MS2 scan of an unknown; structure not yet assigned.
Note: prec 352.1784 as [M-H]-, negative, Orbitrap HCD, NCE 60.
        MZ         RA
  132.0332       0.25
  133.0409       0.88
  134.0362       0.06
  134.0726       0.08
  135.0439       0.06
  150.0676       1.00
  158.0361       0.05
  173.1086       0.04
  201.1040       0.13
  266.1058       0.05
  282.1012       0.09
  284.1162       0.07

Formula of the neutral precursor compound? C19H23N5O2
What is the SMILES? c1cc(C(=O)Nc2cc(C(C)C)[nH]n2)cc2[nH]c(=O)n(C3CCCC3)c12
